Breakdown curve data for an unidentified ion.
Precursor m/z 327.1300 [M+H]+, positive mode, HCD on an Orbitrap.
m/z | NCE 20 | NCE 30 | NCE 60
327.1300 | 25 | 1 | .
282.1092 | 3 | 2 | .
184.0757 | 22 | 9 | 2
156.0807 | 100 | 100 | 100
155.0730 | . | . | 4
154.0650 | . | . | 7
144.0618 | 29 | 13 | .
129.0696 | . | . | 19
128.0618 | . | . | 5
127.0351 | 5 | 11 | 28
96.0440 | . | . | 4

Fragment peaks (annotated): 184.0757 C12H10NO+, 156.0807 C11H10N+, 144.0618 C7H8F2N+, 127.0351 C7H5F2+. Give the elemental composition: C19H16F2N2O. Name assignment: N-[(2,5-DIFLUOROPHENYL)METHYL]-2-(1-PHENYL-1H-PYRROL-2-YL)ACETAMIDE. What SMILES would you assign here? O=C(Cc1cccn1-c1ccccc1)NCc1cc(F)ccc1F.
